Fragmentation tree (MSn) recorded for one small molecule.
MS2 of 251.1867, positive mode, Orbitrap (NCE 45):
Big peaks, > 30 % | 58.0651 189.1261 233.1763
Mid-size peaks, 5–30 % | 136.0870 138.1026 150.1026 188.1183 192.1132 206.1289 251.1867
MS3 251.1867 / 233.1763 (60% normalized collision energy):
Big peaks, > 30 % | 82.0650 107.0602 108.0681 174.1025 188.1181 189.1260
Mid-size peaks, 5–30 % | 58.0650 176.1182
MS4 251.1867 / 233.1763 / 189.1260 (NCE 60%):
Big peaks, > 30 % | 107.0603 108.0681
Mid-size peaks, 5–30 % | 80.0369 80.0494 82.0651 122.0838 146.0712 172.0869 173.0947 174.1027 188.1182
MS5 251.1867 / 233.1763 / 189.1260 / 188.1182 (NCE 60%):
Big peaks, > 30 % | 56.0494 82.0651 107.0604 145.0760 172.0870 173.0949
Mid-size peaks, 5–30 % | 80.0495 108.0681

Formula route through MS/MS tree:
C13H23N4O+, minus H2O gives C13H21N4+, minus C2H6N gives C11H15N3+, minus H gives C11H14N3+
Give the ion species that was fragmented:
[M+H]+
Candidate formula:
C13H22N4O
Proposed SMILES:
CCc1cc(N2CCC(O)(CN(C)C)C2)ncn1
